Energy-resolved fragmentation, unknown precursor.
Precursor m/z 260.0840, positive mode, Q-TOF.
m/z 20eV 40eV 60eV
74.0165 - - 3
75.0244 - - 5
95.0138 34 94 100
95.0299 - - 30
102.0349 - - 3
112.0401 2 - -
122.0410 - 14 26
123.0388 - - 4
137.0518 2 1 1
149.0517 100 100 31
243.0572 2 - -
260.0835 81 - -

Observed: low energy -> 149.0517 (C8H6FN2+) base peak; high energy -> 95.0138 (C5H3O2+) base peak.
Ionized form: [M+H]+
Major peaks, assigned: 149.0517 C8H6FN2+, 95.0138 C5H3O2+
Formula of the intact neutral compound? C13H10FN3O2
What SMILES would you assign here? O=C(NCc1nc2cc(F)ccc2[nH]1)c1ccoc1
